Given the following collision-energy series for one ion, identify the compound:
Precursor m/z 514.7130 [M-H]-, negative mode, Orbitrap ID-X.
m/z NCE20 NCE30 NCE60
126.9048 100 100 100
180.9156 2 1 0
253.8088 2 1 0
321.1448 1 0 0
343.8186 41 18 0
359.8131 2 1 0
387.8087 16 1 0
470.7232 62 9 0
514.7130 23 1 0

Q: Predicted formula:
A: C7H3I3O3
Q: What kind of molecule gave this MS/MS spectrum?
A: Benzenoids > Benzene and substituted derivatives > Benzoic acids and derivatives
Q: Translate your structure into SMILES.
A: Ic1cc(I)c(O)c(I)c1C(=O)O
Q: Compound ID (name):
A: 3-Hydroxy-2,4,6-triiodobenzoic acid
